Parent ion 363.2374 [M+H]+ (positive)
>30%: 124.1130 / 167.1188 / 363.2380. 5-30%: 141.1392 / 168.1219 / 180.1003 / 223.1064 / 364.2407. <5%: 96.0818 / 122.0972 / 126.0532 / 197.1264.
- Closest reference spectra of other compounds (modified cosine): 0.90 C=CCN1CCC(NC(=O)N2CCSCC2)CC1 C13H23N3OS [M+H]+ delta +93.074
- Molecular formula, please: C17H29F3N4O
- Looking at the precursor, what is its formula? C17H30F3N4O+
- Main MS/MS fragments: 180.1003 C8H13F3N+, 167.1188 C9H15N2O+, 124.1130 C8H14N+
- Annotation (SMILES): O=C(NCC1CCN(CC(F)(F)F)CC1)NC1CCN(C2CC2)CC1
- State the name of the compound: 1-(1-cyclopropylpiperidin-4-yl)-3-{[1-(2,2,2-trifluoroethyl)piperidin-4-yl]methyl}urea
- Instrument: Bruker timsTOF Pro 2
- CE: stepped 20/40/60 eV
- Collision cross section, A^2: 187.7
